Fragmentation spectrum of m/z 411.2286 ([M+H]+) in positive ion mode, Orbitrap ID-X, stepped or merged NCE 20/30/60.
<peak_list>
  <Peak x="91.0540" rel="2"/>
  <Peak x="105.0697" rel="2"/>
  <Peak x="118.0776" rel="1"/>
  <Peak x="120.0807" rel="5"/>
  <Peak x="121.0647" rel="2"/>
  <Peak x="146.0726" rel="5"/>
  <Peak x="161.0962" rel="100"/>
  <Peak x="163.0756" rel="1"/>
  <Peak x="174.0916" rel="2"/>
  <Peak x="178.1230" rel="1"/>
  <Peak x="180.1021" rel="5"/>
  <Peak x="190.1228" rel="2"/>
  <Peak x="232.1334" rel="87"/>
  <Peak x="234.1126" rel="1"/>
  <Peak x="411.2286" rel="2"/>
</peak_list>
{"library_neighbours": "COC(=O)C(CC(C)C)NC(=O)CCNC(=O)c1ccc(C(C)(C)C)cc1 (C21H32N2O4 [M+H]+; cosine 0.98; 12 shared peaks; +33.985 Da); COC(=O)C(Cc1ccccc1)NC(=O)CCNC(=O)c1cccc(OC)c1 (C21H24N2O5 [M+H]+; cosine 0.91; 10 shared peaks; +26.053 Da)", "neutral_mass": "410.2206", "formula": "C24H30N2O4", "fragments": "232.1334 C14H18NO2+, 180.1021 C10H14NO2+, 161.0962 C11H13O+, 146.0726 C10H10O+, 120.0807 C8H10N+", "diagnostic_ions": "120.0807 = phenylalanine immonium", "smiles": "COC(=O)C(Cc1ccccc1)NC(=O)CCNC(=O)c1ccc(C(C)(C)C)cc1"}
